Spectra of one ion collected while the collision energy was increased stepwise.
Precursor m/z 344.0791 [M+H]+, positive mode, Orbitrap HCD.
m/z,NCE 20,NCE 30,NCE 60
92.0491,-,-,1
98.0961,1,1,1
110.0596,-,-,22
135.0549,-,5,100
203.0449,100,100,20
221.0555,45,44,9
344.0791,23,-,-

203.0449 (C10H7N2O3+) dominates at low energy and 135.0549 (C7H7N2O+) at high energy.
Formula	C17H14ClN3O3
Smiles	Cc1ccn2c(=O)c(C(=O)NCc3ccccc3Cl)c(O)nc2c1
